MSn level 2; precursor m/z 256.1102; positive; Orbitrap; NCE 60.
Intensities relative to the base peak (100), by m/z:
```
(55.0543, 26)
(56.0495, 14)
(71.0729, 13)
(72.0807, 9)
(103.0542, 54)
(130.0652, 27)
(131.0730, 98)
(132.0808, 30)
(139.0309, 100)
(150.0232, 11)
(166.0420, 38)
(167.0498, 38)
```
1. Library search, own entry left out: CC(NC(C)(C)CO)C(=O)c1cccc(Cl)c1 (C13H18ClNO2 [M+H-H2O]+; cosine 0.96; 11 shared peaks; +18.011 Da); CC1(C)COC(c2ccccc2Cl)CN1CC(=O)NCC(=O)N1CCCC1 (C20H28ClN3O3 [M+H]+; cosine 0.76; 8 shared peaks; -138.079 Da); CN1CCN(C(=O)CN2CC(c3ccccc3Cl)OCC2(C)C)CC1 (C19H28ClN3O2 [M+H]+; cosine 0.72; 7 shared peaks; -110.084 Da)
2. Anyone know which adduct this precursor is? [M+H]+
3. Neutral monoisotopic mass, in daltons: 255.1026
4. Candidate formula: C13H18ClNO2
5. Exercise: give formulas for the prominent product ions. 139.0309 C8H8Cl+, 131.0730 C9H9N+, 103.0542 C8H7+
6. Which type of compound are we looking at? Organoheterocyclic compounds / Oxazinanes
7. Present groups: alcohol, secondary amine, benzene ring, morpholine, aryl chloride
8. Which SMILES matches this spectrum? OC1(c2cccc(Cl)c2)OCC(C)(C)NC1C
9. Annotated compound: Radafaxine
